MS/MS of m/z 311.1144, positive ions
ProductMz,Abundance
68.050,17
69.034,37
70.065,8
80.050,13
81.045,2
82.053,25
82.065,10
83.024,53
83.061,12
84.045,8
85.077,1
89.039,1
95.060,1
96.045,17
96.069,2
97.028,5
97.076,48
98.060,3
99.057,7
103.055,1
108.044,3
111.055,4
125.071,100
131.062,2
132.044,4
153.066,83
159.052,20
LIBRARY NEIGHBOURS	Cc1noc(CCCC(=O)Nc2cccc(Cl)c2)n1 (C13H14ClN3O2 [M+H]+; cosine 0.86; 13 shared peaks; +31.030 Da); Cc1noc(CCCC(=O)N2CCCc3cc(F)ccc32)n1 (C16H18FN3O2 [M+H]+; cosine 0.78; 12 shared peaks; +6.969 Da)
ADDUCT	[M+H]+
CANDIDATE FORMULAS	C8H16ClFN8O2 (+0.8 ppm), C16H14N4O3 (+1.7 ppm), C11H14F4N4O2 (+5.9 ppm), C15H18O7 (+6.0 ppm), C9H11FN10O2 (+6.7 ppm); 45 CHNOPSFCl formulas within 10 ppm
FORMULA	C16H14N4O3
FRAGMENTS	125.071 C6H9N2O+; 97.076 C5H9N2+; 96.045 C5H6NO+; 83.024 C3H3N2O+; 82.053 C4H6N2+
GROUPS	benzene ring, furan
SMILES	Cc1noc(CCCc2nc(-c3cc4ccccc4o3)no2)n1
INSTRUMENT	Bruker timsTOF Pro 2
COLLISION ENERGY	40 eV
CCS	168.7
